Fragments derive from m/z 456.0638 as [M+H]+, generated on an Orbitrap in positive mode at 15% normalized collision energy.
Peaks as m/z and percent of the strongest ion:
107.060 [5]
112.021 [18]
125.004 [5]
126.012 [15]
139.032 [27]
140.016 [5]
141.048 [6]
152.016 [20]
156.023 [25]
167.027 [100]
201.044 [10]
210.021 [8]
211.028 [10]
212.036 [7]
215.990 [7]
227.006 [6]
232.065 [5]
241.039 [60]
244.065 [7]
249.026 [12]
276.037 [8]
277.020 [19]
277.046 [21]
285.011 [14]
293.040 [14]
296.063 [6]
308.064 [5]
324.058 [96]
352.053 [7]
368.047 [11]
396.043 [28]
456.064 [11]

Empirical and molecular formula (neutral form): C16H17N5O7S2
Which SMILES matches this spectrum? CON=C(C(=O)NC1C(=O)N2C(C(=O)O)=C(COC(C)=O)CSC12)c1csc(N)n1
Exam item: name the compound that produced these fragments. cefotaxime
